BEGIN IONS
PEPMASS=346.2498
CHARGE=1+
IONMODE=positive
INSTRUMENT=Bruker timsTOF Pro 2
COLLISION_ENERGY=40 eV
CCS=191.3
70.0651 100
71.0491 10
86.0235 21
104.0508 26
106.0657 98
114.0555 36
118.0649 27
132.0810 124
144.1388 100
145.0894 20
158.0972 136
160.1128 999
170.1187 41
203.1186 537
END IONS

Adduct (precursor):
[M+H]+
Formula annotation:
C20H31N3O2
Does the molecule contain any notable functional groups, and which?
aniline nitrogen, urea, benzene ring, piperidine, pyrrolidine
Which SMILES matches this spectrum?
CC(C)COC1CCN(C(=O)NC2CCN(c3ccccc3)CC2)C1
Annotated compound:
3-(2-methylpropoxy)-N-(1-phenylpiperidin-4-yl)pyrrolidine-1-carboxamide
